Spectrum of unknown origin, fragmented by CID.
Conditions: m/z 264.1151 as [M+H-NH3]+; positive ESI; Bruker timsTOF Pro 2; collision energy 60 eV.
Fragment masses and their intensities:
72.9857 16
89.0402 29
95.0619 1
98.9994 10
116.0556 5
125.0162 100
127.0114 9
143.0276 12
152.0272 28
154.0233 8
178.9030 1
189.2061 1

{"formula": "C15H21ClN2O", "smiles": "C1(C(CN)NC(=O)c2cc(C)cc(Cl)c2)CCCC1", "name": "N-(2-amino-1-cyclopentylethyl)-3-chloro-5-methylbenzamide"}
